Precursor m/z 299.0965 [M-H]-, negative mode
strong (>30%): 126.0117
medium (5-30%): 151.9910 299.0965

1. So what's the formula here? C17H17ClN2O
2. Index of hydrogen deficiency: 10
3. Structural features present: urea, benzene ring, pyrrolidine, aryl chloride
4. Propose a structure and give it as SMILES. c1cc(NC(=O)N2CCC(c3ccccc3)C2)ccc1Cl
5. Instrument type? Orbitrap ID-X
6. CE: 30% (normalized)
